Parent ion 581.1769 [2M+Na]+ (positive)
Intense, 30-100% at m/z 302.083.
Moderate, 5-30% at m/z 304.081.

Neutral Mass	279.0929
Formula	C14H17NO3S
Fragments	302.083 C14H17NNaO3S+
Instrument	Bruker timsTOF Pro 2
Collision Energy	20 eV
Ccs	236.7
